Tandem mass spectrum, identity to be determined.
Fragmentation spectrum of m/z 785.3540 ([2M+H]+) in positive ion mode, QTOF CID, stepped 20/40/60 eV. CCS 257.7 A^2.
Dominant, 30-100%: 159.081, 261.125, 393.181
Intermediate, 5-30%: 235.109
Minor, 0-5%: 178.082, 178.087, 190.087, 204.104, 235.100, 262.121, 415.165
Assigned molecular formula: C23H24N2O4
Give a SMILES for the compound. Cc1c(C(C)NC(=O)COc2ccc(N3CCCC3=O)cc2)oc2ccccc12
